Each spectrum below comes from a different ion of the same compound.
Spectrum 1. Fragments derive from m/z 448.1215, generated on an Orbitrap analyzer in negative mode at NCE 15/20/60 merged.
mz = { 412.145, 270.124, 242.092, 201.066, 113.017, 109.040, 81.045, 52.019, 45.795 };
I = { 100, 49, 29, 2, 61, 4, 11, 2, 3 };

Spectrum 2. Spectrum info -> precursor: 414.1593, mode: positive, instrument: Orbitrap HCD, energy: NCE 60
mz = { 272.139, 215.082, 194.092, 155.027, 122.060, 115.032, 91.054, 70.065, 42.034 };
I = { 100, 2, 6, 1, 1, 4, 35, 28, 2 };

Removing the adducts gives 413.1521 from 448.1215 as [M+Cl]-, 413.1520 from 414.1593 as [M+H]+.
formula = C20H23N5O3S
fragments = from the [M+Cl]- precursor, 412.145 C20H22N5O3S-, 270.124 C15H16N3O2-, 242.092 C13H12N3O2-, 113.017 C4H5N2S-, 81.045 C4H5N2-
smiles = Cc1csc(NC(=O)CN2CCC3(CC2)NC(=O)N(Cc2ccccc2)C3=O)n1
